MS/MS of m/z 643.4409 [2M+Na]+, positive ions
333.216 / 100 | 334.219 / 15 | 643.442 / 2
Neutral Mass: 310.2256
Formula: C17H30N2O3
Fragments: 333.216 C17H30N2NaO3+
Instrument: Bruker timsTOF Pro 2
Collision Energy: stepped 20/40/60 eV
Ccs: 253.1
